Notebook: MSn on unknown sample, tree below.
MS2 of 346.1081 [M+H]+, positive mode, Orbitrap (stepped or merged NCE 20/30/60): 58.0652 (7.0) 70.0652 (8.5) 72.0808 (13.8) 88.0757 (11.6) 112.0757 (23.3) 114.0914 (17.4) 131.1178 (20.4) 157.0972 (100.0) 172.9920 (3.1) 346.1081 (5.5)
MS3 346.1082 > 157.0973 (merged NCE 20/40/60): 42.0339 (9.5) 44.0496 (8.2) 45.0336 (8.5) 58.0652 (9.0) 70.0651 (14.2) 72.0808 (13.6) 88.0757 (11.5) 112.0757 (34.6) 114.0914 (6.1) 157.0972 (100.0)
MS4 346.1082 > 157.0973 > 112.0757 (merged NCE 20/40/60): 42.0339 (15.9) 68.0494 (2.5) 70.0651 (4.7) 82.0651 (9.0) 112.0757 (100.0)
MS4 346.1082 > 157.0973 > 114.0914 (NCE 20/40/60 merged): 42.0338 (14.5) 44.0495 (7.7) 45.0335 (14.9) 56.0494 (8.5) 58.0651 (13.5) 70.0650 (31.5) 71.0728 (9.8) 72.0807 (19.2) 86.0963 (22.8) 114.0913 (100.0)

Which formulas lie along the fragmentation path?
C15H22Cl2N3O2+ -(C8H9Cl2N)-> C7H13N2O2+ -(CH3NO)-> C6H10NO+
C15H22Cl2N3O2+ -(C8H9Cl2N)-> C7H13N2O2+ -(CHNO)-> C6H12NO+
Formula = C15H21Cl2N3O2
Smiles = CN1CCOC(CNC(=O)NCCc2cc(Cl)cc(Cl)c2)C1
